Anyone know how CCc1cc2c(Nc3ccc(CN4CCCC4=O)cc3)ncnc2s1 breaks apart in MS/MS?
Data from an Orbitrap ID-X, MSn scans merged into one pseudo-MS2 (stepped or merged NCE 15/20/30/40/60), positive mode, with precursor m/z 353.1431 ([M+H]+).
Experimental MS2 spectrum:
# Product m/z  RA  annotation
106.0648  100.0  C7H8N+
268.0903  60.9  C15H14N3S+
353.1429  44.3  C19H21N4OS+
98.0598  29.1  C5H8NO+
70.0649  9.7  C4H8N+
95.0491  4.6
79.0541  4.5  C6H7+
241.0793  3.5
